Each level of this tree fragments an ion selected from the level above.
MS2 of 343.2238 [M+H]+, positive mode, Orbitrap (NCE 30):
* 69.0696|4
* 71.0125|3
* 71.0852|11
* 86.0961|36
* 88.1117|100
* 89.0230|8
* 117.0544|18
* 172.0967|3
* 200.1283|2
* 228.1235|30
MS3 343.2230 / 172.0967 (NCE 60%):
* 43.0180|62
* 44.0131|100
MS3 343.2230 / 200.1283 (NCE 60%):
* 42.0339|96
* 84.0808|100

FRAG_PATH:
C17H31N2O5+, minus C9H17NO2 gives C8H14NO3+
C17H31N2O5+, minus C7H13NO2 gives C10H18NO3+
1. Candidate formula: C17H30N2O5
2. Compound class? Oxirane carboxylic acids and derivatives
3. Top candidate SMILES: CC(C)CC(NC(=O)C1OC1C(=O)OCC)C(=O)NCCC(C)C
4. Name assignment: Aloxistatin
